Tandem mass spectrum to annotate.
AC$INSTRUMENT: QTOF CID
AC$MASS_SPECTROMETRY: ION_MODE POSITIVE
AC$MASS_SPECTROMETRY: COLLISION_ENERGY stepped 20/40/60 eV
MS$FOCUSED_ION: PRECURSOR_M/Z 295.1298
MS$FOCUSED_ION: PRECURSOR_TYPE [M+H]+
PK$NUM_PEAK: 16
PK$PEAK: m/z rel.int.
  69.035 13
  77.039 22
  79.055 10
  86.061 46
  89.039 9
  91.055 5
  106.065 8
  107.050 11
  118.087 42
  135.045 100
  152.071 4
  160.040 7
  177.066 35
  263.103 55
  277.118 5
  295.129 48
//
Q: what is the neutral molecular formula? C14H18N2O5. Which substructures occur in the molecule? carboxylic acid; methoxy; urea; benzene ring. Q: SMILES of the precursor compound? COC1COCC1NC(=O)NCc1cccc(C(=O)O)c1.
